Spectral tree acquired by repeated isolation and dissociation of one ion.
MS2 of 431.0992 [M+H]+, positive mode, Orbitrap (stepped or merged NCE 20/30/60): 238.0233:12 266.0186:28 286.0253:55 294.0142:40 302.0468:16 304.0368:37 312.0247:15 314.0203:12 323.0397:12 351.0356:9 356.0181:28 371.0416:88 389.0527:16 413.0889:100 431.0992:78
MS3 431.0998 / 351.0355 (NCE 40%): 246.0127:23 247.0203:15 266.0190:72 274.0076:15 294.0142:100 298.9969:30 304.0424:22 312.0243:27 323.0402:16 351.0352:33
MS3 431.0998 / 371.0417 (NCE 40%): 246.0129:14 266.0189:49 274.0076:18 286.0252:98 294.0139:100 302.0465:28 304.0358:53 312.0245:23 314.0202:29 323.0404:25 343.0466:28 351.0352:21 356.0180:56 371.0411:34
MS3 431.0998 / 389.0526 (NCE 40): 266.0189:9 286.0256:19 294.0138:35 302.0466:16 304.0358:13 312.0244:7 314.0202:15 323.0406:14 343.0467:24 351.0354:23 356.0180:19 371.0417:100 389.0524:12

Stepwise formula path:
C17H18F3N4O4S+, minus C3H9FO gives C14H9F2N4O3S+
C17H18F3N4O4S+, minus C3H8O gives C14H10F3N4O3S+
C17H18F3N4O4S+, minus C3H6 gives C14H12F3N4O4S+
{"formula": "C17H17F3N4O4S", "smiles": "Cc1[nH]nc(C(F)(F)F)c1Cc1sc2c(c1C(=O)O)c(=O)n(C)c(=O)n2C(C)C"}
